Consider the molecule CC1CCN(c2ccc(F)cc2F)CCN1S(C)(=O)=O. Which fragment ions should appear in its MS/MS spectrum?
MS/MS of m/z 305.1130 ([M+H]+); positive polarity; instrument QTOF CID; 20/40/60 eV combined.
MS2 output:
abundant: 122.028 [C3H8NO2S+] / 142.047 [C7H6F2N+] / 170.078 [C9H10F2N+] / 263.066 [C10H13F2N2O2S+] / 305.113 [C13H19F2N2O2S+]
less abundant: 140.031 [C7H4F2N+] / 156.062 [C8H8F2N+] / 184.085 / 251.066 [C9H13F2N2O2S+]
low abundance: 95.030 / 155.055 / 227.135 [C12H17F2N2+]
CCS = 158.4
